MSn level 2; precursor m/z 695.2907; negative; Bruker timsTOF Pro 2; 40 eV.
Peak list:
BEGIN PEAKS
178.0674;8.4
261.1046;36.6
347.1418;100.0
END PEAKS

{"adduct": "[2M-H]-", "formula": "C18H21FN2O4", "smiles": "CC(CN(C(=O)c1cc(N2CCCC2=O)ccc1F)C1CC1)C(=O)O", "name": "3-{N-cyclopropyl-1-[2-fluoro-5-(2-oxopyrrolidin-1-yl)phenyl]formamido}-2-methylpropanoic acid"}
